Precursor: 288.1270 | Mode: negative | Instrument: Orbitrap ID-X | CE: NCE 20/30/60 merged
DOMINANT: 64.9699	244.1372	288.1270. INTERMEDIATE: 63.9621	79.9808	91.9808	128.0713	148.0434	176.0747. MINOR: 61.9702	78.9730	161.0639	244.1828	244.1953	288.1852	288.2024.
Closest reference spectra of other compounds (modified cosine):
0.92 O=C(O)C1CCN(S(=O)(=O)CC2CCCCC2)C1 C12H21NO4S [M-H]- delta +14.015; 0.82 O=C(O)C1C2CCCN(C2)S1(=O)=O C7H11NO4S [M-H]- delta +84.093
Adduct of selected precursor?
[M-H]-
Possible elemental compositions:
C13H23NO4S (-1.7 ppm), C11H17F2N5O2 (-2.6 ppm), C14H24FNS2 (+3.0 ppm); 9 CHNOPSFCl formulas within 5 ppm
Anyone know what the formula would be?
C13H23NO4S
Which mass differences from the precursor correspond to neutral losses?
CO2 (carbon dioxide) to 244.1372
Substructure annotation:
carboxylic acid; sulfonamide; pyrrolidine
What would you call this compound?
rac-(3R,4R)-1-cyclohexylmethanesulfonyl-4-methylpyrrolidine-3-carboxylic acid
Structure, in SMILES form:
CC1CN(S(=O)(=O)CC2CCCCC2)CC1C(=O)O
